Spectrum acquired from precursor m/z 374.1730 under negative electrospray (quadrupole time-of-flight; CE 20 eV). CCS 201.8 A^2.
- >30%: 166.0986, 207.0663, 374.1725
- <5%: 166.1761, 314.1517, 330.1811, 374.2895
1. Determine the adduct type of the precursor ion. [M-H]-
2. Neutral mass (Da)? 375.1794
3. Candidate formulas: C11H27ClFN7O4 (+1.5 ppm), C17H30NO6P (-2.1 ppm), C19H25N3O5 (+2.3 ppm), C15H26F5N3S (+9.4 ppm); 67 CHNOPSFCl formulas within 10 ppm
4. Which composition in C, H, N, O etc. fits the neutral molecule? C19H25N3O5
5. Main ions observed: 314.1517 C17H20N3O3-, 207.0663 C11H11O4-, 166.0986 C8H12N3O-
6. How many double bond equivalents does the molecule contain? 9
7. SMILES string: C(=O)(O)CC(NC(=O)c1cc(C(C)(C)C)n[nH]1)c1ccc(OC)c(OC)c1
8. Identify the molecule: 3-[(3-tert-butyl-1H-pyrazol-5-yl)formamido]-3-(3,4-dimethoxyphenyl)propanoic acid
